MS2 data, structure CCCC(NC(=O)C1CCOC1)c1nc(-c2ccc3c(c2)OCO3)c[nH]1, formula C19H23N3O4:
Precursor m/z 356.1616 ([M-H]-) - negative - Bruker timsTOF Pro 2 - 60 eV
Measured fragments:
[84.0455,100] (C4H6NO-)
[114.0565,85] (C5H8NO2-)
[118.0294,7]
[158.0473,15]
[159.0565,3] (C9H7N2O-)
[171.0556,3] (C10H7N2O-)
[184.0640,14] (C11H8N2O-)
[197.0726,82] (C12H9N2O-)
[212.0947,14]
[212.1017,3]
[213.1045,9] (C13H13N2O-)
[225.0661,3] (C13H9N2O2-)
